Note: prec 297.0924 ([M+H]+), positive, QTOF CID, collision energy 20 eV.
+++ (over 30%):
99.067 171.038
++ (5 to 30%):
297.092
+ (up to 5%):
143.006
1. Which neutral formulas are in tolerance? C13H14ClFN4O (+3.7 ppm), C21H12O2 (+4.7 ppm), C13H13F5O2 (+5.2 ppm); 48 CHNOPSFCl formulas within 10 ppm
2. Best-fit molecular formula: C13H14ClFN4O
3. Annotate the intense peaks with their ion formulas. 171.038 C9H9ClF+; 99.067 C3H7N4+
4. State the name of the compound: 2-(4-chloro-2-fluorophenyl)-2-methyl-N-(5-methyl-1H-1,2,4-triazol-3-yl)propanamide
5. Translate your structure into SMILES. Cc1nc(NC(=O)C(C)(C)c2ccc(Cl)cc2F)n[nH]1
